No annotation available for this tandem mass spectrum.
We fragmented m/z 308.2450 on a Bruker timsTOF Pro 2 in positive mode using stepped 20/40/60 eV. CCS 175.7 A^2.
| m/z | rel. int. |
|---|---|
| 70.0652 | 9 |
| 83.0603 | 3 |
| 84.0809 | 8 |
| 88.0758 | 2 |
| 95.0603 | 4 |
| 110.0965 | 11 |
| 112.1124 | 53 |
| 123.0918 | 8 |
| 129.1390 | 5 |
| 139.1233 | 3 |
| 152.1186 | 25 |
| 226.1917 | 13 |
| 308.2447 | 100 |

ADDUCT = [M+H]+
FORMULA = C16H29N5O
RDBE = 5
GROUPS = amide, secondary amine, tertiary amine, piperidine, pyrazole
SMILES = CCN1CCC(NC(=O)CNC(C)Cn2cc(C)cn2)CC1
NAME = N-(1-ethylpiperidin-4-yl)-2-{[1-(4-methyl-1H-pyrazol-1-yl)propan-2-yl]amino}acetamide
